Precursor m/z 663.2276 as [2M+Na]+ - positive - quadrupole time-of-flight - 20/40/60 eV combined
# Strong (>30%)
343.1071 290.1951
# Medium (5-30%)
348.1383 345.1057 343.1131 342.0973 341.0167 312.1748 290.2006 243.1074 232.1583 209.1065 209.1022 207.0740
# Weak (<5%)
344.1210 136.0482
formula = C16H20N2O3S
precursor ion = C32H40N4NaO6S2+
smiles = CCN(Cc1ccc2ccccc2n1)C(=O)C(C)S(C)(=O)=O
